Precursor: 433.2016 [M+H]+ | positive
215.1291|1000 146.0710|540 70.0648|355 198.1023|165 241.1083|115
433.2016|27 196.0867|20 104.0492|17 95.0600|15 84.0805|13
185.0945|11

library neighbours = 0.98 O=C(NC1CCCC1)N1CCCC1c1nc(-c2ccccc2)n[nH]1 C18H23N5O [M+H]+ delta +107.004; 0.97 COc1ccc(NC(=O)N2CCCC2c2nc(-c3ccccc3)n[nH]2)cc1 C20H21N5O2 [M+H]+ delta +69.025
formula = C20H28N6O3S
groups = sulfonamide, urea, benzene ring, piperidine, pyrrolidine
smiles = CCS(=O)(=O)N1CCC(NC(=O)N2CCCC2c2nc(-c3ccccc3)n[nH]2)CC1
instrument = Orbitrap ID-X
collision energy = merged NCE 20/30/60
